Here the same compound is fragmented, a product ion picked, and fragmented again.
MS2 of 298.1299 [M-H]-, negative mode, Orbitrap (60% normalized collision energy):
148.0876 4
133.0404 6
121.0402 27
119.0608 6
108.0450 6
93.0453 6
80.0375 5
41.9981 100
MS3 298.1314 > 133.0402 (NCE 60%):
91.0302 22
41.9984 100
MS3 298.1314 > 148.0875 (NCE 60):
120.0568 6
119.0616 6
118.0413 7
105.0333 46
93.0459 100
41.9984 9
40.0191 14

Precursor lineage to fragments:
C15H16N5O2- -(C8H11N3O)-> C7H5N2O-
C15H16N5O2- -(C7H6N2O2)-> C8H10N3-
Write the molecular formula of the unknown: C15H17N5O2. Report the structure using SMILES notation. NC(=O)c1ccc(C(=O)N2CCCC(c3ncc[nH]3)C2)cn1.
